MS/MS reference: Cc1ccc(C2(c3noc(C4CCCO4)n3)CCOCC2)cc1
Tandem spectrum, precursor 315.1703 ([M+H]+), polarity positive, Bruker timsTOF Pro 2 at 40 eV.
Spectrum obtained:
strong, > 30 %:
173.098,187.124,200.108,217.135
medium, 5–30 %:
105.070,117.071,119.086,131.084,145.102,170.097,172.076,172.113
Ion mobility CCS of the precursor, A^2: 171.4
